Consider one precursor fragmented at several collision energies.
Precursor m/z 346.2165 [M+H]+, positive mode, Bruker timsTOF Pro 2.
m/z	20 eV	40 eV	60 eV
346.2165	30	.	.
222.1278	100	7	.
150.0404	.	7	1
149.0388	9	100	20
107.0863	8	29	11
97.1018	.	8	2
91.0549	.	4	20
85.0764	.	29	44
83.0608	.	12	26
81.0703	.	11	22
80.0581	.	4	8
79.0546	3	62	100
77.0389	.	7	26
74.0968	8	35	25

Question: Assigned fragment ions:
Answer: 107.0863 C8H11+; 91.0549 C7H7+; 85.0764 C4H9N2+; 83.0608 C4H7N2+; 81.0703 C6H9+; 79.0546 C6H7+; 77.0389 C6H5+; 74.0968 C4H12N+
Question: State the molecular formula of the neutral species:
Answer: C16H31N3O3S
Question: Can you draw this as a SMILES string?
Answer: CCN(CC)S(=O)(=O)N1CCN(C(=O)CCC2CCCC2)CC1
